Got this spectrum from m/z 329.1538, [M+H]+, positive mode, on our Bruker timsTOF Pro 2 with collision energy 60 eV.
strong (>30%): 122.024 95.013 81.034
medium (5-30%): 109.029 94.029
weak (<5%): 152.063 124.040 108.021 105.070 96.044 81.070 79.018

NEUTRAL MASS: 328.1457
FORMULA: C15H24N2O4S
GROUPS: amide, sulfonamide, furan
SMILES: CC1CCCC(C)N(C(=O)c2ccc(CNS(C)(=O)=O)o2)C1
NAME: N-{[5-(2,6-dimethylazepane-1-carbonyl)furan-2-yl]methyl}methanesulfonamide
